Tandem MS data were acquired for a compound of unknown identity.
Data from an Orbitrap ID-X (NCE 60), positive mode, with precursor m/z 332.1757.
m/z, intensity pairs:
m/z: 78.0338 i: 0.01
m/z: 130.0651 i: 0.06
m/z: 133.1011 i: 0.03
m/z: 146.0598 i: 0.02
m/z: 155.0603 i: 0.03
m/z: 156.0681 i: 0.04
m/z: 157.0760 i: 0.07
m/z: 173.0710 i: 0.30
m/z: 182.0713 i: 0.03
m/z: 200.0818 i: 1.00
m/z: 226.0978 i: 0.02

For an [M+H]+ ion, the uncharged species has mass 332.1757 - 1.0073 = 331.1684 Da.
Of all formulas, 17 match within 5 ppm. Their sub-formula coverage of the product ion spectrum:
C21H21N3O -0.1 ppm, 100%
C18H22FN3O2 -3.6 ppm, 100%
C9H24F2N7O2P -3.9 ppm, 92%
Rather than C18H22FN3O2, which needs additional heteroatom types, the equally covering C21H21N3O is selected (-0.1 ppm, RDBE 13).
Subformula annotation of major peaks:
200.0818 C11H10N3O+, loss of C10H12
182.0713 C11H8N3+, loss of C10H14O
157.0760 C10H9N2+, loss of C11H13NO
156.0681 C10H8N2+, loss of C11H14NO
155.0603 C10H7N2+, loss of C11H15NO
130.0651 C9H8N+, loss of C12H14N2O
Compound: Cc1ccc(C(C)NC(=O)c2ccc(-c3cccnc3)nc2)c(C)c1; Formula: C21H21N3O
